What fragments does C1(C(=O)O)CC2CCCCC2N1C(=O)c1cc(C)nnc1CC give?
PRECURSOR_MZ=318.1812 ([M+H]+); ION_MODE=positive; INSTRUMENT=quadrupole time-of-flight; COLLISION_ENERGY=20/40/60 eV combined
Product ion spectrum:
# Mass | height | label
77.039 | 24 | C6H5+
108.070 | 60 | C6H8N2+
121.077 | 65 | C7H9N2+
123.092 | 165 | C7H11N2+
124.113 | 32 | C8H14N+
149.072 | 96 | C8H9N2O+
151.087 | 286 | C8H11N2O+
167.082 | 32 | 
274.192 | 33 | C16H24N3O+
318.183 | 999 | C17H24N3O3+
